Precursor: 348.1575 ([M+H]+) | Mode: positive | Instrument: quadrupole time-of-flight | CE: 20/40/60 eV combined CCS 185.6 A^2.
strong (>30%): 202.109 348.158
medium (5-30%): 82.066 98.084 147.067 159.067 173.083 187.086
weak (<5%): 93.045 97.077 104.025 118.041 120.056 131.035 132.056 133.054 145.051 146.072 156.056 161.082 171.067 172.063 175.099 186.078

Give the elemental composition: C18H17N7O. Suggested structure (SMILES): N#Cc1nccnc1N1CCN(Cc2nc3ccccc3c(=O)[nH]2)CC1. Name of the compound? 3-{4-[(4-oxo-3,4-dihydroquinazolin-2-yl)methyl]piperazin-1-yl}pyrazine-2-carbonitrile.
